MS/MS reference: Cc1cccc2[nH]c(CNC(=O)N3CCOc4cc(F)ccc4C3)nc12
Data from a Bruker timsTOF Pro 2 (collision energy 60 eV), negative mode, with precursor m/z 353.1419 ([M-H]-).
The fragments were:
m/e | abundance
111.025 | 27
124.033 | 407
131.062 | 846
144.069 | 528
158.072 | 26
160.088 | 1000
166.068 | 23
